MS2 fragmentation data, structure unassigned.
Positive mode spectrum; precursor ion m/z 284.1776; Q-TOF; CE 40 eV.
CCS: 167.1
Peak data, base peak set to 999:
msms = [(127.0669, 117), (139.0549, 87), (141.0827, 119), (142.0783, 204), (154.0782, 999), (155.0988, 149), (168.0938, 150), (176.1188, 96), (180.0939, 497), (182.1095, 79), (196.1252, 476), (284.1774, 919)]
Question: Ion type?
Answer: [M+H]+
Question: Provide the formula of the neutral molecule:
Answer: C14H22FN3O2
Question: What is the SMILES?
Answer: CCc1ncnc(N2CC(COC)OC(C)(C)C2)c1F
